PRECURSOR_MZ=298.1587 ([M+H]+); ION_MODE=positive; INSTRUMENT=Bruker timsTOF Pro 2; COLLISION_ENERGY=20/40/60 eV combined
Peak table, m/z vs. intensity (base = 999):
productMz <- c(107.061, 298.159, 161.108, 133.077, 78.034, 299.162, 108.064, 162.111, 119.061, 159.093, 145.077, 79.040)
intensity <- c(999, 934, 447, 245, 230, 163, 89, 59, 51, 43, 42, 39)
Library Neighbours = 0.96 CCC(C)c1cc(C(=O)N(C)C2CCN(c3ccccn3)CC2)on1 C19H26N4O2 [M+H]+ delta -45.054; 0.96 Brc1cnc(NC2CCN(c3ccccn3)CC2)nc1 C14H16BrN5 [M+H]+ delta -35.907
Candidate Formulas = C14H23N3O2S (+1.1 ppm), C11H24FN3O3S (-2.8 ppm), C9H18F3N7O (-3.6 ppm); 21 CHNOPSFCl formulas within 10 ppm
Formula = C14H23N3O2S
Rdbe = 5
Smiles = CCCCS(=O)(=O)NC1CCN(c2ccccn2)CC1
